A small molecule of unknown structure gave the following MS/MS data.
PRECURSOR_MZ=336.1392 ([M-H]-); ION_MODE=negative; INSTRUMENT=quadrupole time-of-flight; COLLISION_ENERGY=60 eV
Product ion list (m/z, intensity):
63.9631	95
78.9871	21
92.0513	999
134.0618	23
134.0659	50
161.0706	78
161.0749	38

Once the [M-H]- adduct is accounted for, M = 336.1392 + 1.0073 = 337.1465 Da.
We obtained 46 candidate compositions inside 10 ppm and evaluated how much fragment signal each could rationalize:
C16H23N3O3S +1.4 ppm, 100%
C14H28NO4PS -3.5 ppm, 100%
C10H24N7O2PS +4.4 ppm, 100%
Equal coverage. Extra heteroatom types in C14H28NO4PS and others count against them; C16H23N3O3S stands (+1.4 ppm, RDBE 7).
How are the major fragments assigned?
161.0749 C6H13N2OS-, loss of C10H9NO2
161.0706 C9H9N2O-, loss of C7H13NO2S
134.0659 C5H12NOS-, loss of C11H10N2O2
92.0513 C6H6N-, loss of C10H16N2O3S
63.9631 O2S-, loss of C16H22N3O
Substructures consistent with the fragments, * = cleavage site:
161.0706 *CC(*)NC(=O)c1ccc(C)nc1
92.0513 *c1ccc(C)nc1
With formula C16H23N3O3S, the structure that explains the spectrum is Cc1ccc(C(=O)NC2CS(=O)(=O)CC2N2CCCCC2)cn1.
Configuration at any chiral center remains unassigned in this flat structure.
